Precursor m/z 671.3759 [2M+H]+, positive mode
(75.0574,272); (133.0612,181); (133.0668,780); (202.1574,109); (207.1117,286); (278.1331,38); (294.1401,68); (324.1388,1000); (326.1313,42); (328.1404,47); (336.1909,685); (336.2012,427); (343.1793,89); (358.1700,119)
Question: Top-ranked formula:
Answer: C17H25N3O4
Question: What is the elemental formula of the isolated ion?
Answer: C34H51N6O8+
Question: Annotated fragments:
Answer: 336.1909 C17H26N3O4+, 207.1117 C11H15N2O2+
Question: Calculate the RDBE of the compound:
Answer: 7
Question: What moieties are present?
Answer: amide, methoxy, urea, benzene ring
Question: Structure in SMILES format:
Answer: CCC(COC)NC(=O)NCC(=O)NC1CCOc2ccccc21
Question: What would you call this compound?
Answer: N-(3,4-dihydro-2H-1-benzopyran-4-yl)-2-{[(1-methoxybutan-2-yl)carbamoyl]amino}acetamide
Question: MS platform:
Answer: Bruker timsTOF Pro 2
Question: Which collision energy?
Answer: 20/40/60 eV combined
Question: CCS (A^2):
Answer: 243.7
